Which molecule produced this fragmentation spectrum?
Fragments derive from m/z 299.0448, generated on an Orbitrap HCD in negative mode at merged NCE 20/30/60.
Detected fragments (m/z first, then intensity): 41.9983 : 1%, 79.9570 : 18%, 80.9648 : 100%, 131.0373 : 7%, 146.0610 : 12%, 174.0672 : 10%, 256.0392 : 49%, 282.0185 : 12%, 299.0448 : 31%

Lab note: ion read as [M-H]-, so M = 299.0448 + 1.0073 = 300.0521 Da.
5 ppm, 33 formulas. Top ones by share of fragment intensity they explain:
C9H16O9S +1.9 ppm, 56%
C10H12N4O5S -2.5 ppm, 100%
C9H15F2N2O3PS +3.9 ppm, 66%
The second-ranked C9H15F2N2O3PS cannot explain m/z 174.0672, whereas C10H12N4O5S assigns it as C9H8N3O-.
C10H12N4O5S is favoured by the fragmentation data (-2.5 ppm; RDBE 7).
Fragment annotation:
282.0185 C10H8N3O5S-, loss of ammonia (H3N)
256.0392 C9H10N3O4S-, loss of isocyanic acid (CHNO)
146.0610 C9H8NO-, loss of CH3N3O4S
80.9648 HO3S-, loss of C10H10N4O2
79.9570 O3S-, loss of C10H11N4O2; SO3 radical anion
Possible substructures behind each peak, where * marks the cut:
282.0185 *C(=O)N=Nc1cc2c(cc1O)N(C)C(S(=O)(=O)O)C2
256.0392 *N=Nc1cc2c(cc1O)N(C)C(S(=O)(=O)O)C2
146.0610 *c1cc2c(cc1O)N(C)C(*)C2
80.9648 *S(=O)(=O)O
Structure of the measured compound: Carbazochrome sulfonic acid, C10H12N4O5S, CN1c2cc(O)c(N=NC(N)=O)cc2CC1S(=O)(=O)O.
Compound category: Indoles and derivatives
